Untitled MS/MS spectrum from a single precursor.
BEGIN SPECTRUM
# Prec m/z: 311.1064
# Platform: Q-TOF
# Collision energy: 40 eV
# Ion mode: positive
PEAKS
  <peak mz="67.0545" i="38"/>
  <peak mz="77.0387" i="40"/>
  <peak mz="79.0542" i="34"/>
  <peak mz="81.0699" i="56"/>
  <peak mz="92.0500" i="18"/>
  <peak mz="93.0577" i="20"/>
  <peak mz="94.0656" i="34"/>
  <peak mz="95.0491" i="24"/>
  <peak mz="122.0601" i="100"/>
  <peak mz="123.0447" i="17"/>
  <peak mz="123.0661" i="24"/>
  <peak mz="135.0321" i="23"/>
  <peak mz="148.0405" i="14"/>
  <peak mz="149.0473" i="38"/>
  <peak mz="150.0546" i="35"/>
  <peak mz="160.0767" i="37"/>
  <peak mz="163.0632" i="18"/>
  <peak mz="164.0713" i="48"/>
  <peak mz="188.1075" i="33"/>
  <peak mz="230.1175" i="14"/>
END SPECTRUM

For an [M+H]+ ion, the uncharged species has mass 311.1064 - 1.0073 = 310.0991 Da.
Of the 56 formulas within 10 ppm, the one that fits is C14H18N2O4S (+1.3 ppm, RDBE 7).
Fragment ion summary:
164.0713 C9H10NO2+, loss of C5H9NO2S
149.0473 C8H7NO2+, loss of C6H12NO2S
122.0601 C7H8NO+, loss of C7H11NO3S
81.0699 C6H9+, loss of C8H10N2O4S
77.0387 C6H5+, loss of C8H14N2O4S; phenyl
Structure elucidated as COc1ccc(S(N)(=O)=O)cc1NC(=O)CC1C=CCC1; its formula is C14H18N2O4S.
Stereo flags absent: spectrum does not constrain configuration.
